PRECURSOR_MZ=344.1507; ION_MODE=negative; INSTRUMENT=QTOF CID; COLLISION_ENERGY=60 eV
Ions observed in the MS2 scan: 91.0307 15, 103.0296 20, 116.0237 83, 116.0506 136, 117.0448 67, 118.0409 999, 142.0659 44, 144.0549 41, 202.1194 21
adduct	[M-H]-
formula	C20H19N5O
smiles	N#Cc1cccnc1N1CCCN(C(=O)c2c[nH]c3ccccc23)CC1
name	2-[4-(1H-indole-3-carbonyl)-1,4-diazepan-1-yl]pyridine-3-carbonitrile
